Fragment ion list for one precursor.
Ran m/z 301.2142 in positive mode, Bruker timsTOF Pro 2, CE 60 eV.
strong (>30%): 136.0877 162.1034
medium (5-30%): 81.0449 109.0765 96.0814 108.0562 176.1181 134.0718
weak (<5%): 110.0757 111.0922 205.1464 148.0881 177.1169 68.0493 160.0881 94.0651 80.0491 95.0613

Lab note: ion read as [M+H]+, so M = 301.2142 - 1.0073 = 300.2069 Da.
Entry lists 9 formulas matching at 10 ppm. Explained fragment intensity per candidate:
C13H25FN6O -1.5 ppm, 78%
C16H24N6 +2.3 ppm, 97%
C15H29ClN4 -3.8 ppm, 34%
C13H28N6S -9.0 ppm, 79%
Fragments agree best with C16H24N6, which has 8 rings plus double bonds and a +2.3 ppm error.
Major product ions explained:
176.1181 C10H14N3+, loss of C6H11N3
162.1034 C9H12N3+, loss of C7H13N3
136.0877 C7H10N3+, loss of C9H15N3
109.0765 C6H9N2+, loss of C10H16N4
108.0562 C5H6N3+, loss of C11H19N3
96.0814 C6H10N+, loss of C10H15N5
81.0449 C4H5N2+, loss of C12H20N4
Compound: CCn1ccnc1CN1CCCC(c2nnc3n2CCC3)C1; Formula: C16H24N6
